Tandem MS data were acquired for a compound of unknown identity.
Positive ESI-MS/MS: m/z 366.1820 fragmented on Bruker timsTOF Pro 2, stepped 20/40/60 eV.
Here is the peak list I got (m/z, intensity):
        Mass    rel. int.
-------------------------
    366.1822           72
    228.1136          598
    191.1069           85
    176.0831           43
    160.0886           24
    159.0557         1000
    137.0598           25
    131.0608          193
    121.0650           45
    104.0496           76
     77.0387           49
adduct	[M+H]+
formula	C21H23N3O3
smiles	COc1ccc(C2CCCN2C(=O)c2cn3ccc(C)cc3n2)c(OC)c1
